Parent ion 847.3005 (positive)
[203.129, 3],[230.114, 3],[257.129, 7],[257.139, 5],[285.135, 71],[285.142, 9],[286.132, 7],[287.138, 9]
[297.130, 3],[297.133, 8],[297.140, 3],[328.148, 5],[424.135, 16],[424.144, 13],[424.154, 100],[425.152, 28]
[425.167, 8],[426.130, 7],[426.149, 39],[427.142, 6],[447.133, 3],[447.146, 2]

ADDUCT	[2M+H]+
NEUTRAL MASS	423.1462
FORMULA	C22H22ClN5O2
PRECURSOR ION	C44H45Cl2N10O4+
FRAGMENTS	424.154 C22H23ClN5O2+, 285.135 C15H17N4O2+, 257.139 C14H17N4O+, 257.129 C15H17N2O2+
SMILES	O=C(C1CC(=O)N(c2cccc(Cl)c2)C1)N1CCCC(c2nnc3ccccn23)C1
INSTRUMENT	Bruker timsTOF Pro 2
COLLISION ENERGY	60 eV
